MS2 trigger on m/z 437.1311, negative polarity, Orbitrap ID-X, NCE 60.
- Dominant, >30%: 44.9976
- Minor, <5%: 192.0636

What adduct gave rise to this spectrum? [M+HCOO]-
Formula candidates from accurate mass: C13H25ClN8S2 (-0.8 ppm), C20H25ClN2O2S (+0.9 ppm), C17H26ClFN2O3S (-2.0 ppm), C18H24N4O2S2 (-3.0 ppm), C29H16N2 (+3.9 ppm); 78 CHNOPSFCl formulas within 5 ppm
Formula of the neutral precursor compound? C20H25ClN2O2S
SMILES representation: CC(O)c1ccc(C2(CNC(=O)NCc3ccc(Cl)cc3)CCCC2)s1
